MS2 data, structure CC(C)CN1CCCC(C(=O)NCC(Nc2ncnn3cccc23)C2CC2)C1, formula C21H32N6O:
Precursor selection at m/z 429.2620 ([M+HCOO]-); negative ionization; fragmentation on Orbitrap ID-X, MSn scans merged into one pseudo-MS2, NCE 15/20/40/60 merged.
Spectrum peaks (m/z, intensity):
41.998 = 0.10 [CNO-]
50.003 = 0.04 [C3N-]
64.019 = 0.03 [C4H2N-]
91.030 = 0.31
133.052 = 0.82 [C6H5N4-]
183.150 = 0.19 [C10H19N2O-]
216.125 = 0.66 [C11H14N5-]
383.256 = 1.00 [C21H31N6O-]
